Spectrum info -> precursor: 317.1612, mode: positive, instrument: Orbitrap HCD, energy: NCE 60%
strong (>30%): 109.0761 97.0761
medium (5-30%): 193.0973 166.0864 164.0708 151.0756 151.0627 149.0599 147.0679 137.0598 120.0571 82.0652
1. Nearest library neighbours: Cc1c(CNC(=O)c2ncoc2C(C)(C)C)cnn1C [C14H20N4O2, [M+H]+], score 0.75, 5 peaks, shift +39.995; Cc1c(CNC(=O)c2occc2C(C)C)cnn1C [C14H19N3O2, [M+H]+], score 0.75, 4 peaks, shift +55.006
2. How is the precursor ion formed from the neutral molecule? [M+H]+
3. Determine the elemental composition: C16H20N4O3
4. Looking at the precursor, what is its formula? C16H21N4O3+
5. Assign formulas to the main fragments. 193.0973 C10H13N2O2+, 166.0864 C9H12NO2+, 164.0708 C9H10NO2+, 149.0599 C9H9O2+, 137.0598 C8H9O2+, 120.0571 C8H8O+, 109.0761 C6H9N2+, 97.0761 C5H9N2+
6. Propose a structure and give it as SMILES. COc1ccc(C=NNC(=O)Cn2nc(C)cc2C)c(OC)c1
7. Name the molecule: N'-(2,4-dimethoxybenzylidene)-2-(3,5-dimethyl-1H-pyrazol-1-yl)acetohydrazide
